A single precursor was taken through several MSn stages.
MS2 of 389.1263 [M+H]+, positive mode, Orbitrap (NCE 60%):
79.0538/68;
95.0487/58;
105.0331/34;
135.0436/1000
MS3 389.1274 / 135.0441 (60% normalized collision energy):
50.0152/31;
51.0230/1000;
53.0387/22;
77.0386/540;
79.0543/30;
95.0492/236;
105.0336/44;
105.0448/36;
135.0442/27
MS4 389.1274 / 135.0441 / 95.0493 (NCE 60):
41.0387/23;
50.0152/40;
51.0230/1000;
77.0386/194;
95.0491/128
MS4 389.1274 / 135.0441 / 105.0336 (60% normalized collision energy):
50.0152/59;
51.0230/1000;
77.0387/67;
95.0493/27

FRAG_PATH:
C20H22ClN2O4+, minus C12H15ClN2O2 gives C8H7O2+, minus C2O gives C6H7O+
C20H22ClN2O4+, minus C12H15ClN2O2 gives C8H7O2+, minus CH2O gives C7H5O+
{"formula": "C20H21ClN2O4", "name": "fipexide", "smiles": "O=C(COc1ccc(Cl)cc1)N1CCN(Cc2ccc3c(c2)OCO3)CC1"}
